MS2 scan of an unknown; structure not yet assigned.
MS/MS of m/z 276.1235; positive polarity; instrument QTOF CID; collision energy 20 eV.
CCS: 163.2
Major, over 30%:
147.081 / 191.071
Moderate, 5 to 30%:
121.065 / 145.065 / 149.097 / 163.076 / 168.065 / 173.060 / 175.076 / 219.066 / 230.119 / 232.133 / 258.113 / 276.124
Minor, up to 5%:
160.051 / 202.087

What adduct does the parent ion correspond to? [M+H]+
Which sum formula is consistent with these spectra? C15H17NO4
Output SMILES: COc1ccc(C2C(C(=O)O)CC(=O)N2C2CC2)cc1
